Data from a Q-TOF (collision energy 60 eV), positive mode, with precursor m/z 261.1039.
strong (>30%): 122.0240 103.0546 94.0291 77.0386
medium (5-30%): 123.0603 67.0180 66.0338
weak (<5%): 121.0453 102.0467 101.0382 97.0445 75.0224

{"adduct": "[M+H]+", "formula": "C14H13FN2O2", "smiles": "O=C(NCCc1ccc(F)cc1)c1cccnc1O"}
